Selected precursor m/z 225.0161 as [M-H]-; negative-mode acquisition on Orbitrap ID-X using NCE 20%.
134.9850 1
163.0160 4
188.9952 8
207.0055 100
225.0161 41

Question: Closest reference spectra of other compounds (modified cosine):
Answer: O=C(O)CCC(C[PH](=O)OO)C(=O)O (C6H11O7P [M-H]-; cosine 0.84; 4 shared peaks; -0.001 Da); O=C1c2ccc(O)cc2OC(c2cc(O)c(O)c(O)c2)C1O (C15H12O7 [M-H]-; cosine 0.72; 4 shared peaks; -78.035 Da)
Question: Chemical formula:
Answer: C6H11O7P
Question: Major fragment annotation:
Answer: 207.0055 C6H8O6P-, 188.9952 C6H6O5P-, 163.0160 C5H8O4P-
Question: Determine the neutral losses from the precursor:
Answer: H2O (water) to 207.0055; H4O2 (two waters) to 188.9952
Question: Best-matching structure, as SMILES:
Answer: O=C(O)CCC(CP(=O)(O)O)C(=O)O
